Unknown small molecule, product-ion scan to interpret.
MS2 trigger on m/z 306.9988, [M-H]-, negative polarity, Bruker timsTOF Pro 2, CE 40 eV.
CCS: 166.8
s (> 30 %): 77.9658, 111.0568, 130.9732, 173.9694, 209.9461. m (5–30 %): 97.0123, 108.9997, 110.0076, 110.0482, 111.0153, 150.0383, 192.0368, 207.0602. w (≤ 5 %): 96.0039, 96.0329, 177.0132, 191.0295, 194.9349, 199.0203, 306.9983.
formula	C10H13ClN2O3S2
smiles	Cc1cc(S(=O)(=O)NC2CC(=O)N(C)C2)sc1Cl
